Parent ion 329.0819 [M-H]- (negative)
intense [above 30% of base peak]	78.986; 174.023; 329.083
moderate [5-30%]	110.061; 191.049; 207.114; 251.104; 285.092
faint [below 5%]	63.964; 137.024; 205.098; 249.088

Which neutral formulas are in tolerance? C13H18N2O6S (+1.9 ppm), C11H13ClF2N8 (-8.5 ppm), C21H15ClN2 (-9.7 ppm); 84 CHNOPSFCl formulas within 10 ppm
Neutral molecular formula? C13H18N2O6S
Fragment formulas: 174.023 C6H8NO3S-, 110.061 C6H8NO-, 78.986 CH3O2S-
Q: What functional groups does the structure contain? carboxylic acid; amide; sulfonamide; pyrrolidine; furan
Chemical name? 5-{[(1-methanesulfonylpyrrolidin-2-yl)formamido]methyl}-2-methylfuran-3-carboxylic acid
Structure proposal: C1CC(C(=O)NCc2cc(C(=O)O)c(C)o2)N(S(C)(=O)=O)C1
Which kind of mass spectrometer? Bruker timsTOF Pro 2
CE: 20 eV
CCS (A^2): 175.3
